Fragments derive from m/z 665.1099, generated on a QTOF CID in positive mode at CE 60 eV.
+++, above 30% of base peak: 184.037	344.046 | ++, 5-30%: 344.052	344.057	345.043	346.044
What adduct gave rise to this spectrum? [2M+Na]+. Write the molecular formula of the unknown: C14H15N3O2S2. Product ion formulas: 184.037 C9H7NNaO2+. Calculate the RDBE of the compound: 9. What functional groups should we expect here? amide, thioether, benzene ring, thiazole. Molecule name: N-[4-methyl-5-(methylsulfanyl)-1,3-thiazol-2-yl]-2-(phenylformamido)acetamide. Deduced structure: c1(NC(=O)CNC(=O)c2ccccc2)nc(C)c(SC)s1.
